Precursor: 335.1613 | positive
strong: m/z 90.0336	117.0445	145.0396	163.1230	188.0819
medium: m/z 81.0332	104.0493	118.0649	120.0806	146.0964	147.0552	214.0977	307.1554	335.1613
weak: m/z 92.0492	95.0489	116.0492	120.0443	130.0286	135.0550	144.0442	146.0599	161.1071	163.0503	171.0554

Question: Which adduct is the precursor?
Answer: [M+H]+
Question: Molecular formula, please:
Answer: C18H18N6O
Question: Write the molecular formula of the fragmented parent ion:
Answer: C18H19N6O+
Question: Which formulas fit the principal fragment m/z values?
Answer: 163.1230 C10H15N2+; 120.0806 C8H10N+; 90.0336 C6H4N+
Question: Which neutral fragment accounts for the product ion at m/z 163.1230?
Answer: C8H4N4O
Question: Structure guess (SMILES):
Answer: O=C(c1ccccc1-n1cnnn1)N1CCN(c2ccccc2)CC1
Question: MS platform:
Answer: Orbitrap ID-X
Question: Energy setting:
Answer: NCE 15/20/30/60 merged
